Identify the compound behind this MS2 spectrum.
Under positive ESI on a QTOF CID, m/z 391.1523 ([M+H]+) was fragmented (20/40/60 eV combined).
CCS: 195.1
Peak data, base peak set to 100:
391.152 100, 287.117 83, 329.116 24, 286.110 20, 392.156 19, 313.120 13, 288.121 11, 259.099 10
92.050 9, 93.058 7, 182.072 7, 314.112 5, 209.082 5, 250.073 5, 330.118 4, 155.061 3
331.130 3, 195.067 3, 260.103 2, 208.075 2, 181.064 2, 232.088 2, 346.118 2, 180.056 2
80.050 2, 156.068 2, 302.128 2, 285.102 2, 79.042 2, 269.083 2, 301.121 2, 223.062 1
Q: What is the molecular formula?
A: C20H18N6O3
Q: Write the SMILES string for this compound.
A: O=C(NOCCO)c1cc(-c2cccnc2)nc2c1cnn2Cc1cccnc1
